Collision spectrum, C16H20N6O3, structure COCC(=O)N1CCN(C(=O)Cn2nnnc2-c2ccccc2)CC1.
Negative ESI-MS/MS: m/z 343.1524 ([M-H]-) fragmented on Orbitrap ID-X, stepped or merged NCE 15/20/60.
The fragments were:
<pre>
157.0976 | 100
97.0403 | 29
88.0402 | 20
212.1035 | 11
102.0563 | 10
41.9984 | 10
343.1522 | 7
158.0477 | 5
102.0345 | 3
</pre>
